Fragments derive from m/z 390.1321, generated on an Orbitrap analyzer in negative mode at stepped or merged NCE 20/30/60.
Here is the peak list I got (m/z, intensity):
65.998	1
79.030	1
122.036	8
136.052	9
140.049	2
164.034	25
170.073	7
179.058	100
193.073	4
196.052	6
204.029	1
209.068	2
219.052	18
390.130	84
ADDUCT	[M-H]-
FORMULA	C19H17N7O3
GROUPS	amide, benzene ring, imidazole, pyrimidine
SMILES	Cn1c(=O)c2c(ncn2CC(=O)Nc2ccc(-c3ccccc3)nn2)n(C)c1=O
